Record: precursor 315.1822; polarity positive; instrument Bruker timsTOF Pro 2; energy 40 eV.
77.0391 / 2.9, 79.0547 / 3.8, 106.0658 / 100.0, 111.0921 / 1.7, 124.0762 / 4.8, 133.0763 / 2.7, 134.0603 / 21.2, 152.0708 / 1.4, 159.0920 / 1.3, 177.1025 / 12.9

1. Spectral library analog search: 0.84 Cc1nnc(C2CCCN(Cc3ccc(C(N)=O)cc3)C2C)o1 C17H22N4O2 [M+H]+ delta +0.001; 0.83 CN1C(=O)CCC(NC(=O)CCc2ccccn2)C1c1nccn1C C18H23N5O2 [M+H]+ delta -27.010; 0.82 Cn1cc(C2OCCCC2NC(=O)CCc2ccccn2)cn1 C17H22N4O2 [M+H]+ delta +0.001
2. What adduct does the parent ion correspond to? [M+H]+
3. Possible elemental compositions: C9H24ClFN8O (+1.1 ppm), C14H23FN4O3 (-1.6 ppm), C17H22N4O2 (+2.1 ppm), C13H27FO7 (+2.7 ppm), C9H26N6O4S (+4.1 ppm); 28 CHNOPSFCl formulas within 10 ppm
4. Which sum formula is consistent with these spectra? C17H22N4O2
5. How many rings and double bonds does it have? 9
6. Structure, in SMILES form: CCc1ccnc(C(=O)NC(C)c2nc(C3CCCC3)no2)c1
